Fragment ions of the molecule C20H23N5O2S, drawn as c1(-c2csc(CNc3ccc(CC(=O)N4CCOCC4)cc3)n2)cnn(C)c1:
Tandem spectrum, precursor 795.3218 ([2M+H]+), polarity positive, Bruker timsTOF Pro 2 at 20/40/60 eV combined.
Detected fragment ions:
178.045:23[C8H8N3S+] 283.102:10[C15H15N4S+] 311.097:4[C16H15N4OS+] 398.165:100[C20H24N5O2S+]
CCS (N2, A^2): 275.3
